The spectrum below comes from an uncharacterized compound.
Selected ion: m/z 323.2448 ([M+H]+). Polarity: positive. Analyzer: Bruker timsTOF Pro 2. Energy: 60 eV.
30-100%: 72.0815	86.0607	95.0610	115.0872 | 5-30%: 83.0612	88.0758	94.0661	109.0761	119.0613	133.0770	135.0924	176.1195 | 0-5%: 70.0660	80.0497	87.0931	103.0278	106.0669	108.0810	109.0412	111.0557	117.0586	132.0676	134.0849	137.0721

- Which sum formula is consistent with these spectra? C17H30N4O2
- Best-matching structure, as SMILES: C(C1CCOC1c1ccnn1C)N(CC)CC(=O)NC(C)(C)C
- Compound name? N-tert-butyl-2-[ethyl({[(2R,3S)-2-(1-methyl-1H-pyrazol-5-yl)oxolan-3-yl]methyl})amino]acetamide
